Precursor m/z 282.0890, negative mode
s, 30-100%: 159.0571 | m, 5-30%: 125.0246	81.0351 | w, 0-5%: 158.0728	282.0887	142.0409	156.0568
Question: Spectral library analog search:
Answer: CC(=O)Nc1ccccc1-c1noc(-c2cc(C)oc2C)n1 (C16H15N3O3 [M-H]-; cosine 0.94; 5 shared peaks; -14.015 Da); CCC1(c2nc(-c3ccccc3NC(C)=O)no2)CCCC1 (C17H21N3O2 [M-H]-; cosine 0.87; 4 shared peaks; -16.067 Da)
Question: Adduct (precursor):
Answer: [M-H]-
Question: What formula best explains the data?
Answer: C15H13N3O3
Question: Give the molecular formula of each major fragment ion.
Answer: 158.0728 C9H8N3-; 142.0409 C8H4N3-; 81.0351 C5H5O-
Question: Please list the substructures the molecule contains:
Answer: amide; benzene ring; furan
Question: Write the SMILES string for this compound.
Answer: CC(=O)Nc1ccccc1-c1noc(-c2ccoc2C)n1
Question: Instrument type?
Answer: Bruker timsTOF Pro 2
Question: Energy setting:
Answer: 20/40/60 eV combined
Question: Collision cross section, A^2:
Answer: 165.2
